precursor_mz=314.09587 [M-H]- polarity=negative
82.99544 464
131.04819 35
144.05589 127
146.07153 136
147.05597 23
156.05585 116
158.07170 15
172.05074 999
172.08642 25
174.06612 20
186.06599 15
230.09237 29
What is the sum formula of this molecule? C16H17N3O2S
Count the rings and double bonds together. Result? 10
SMILES: O=C(Cn1c(NCCCO)nc2ccccc21)c1cccs1
Instrument: Orbitrap ID-X
Which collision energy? NCE 60%
